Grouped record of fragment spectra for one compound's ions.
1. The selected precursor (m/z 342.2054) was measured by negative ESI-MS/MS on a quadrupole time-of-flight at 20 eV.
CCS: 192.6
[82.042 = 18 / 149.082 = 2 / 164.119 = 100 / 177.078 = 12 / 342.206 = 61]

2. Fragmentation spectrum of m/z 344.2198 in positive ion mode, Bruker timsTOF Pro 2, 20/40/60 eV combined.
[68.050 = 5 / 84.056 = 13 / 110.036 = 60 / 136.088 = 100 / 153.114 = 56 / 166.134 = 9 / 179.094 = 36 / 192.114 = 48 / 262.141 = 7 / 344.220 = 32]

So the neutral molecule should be 343.2127 from 342.2054 as [M-H]-; 343.2125 from 344.2198 as [M+H]+.
Formula	C17H25N7O
Fragments	from the [M+H]+ precursor, 192.114 C10H14N3O+; 179.094 C8H11N4O+; 153.114 C7H13N4+; 136.088 C7H10N3+; 110.036 C4H4N3O+
Smiles	Cc1nc2n(n1)CCCC2NC(=O)Nc1ccnn1C1CCCCC1
Name	1-(1-cyclohexyl-1H-pyrazol-5-yl)-3-{2-methyl-5H,6H,7H,8H-[1,2,4]triazolo[1,5-a]pyridin-8-yl}urea
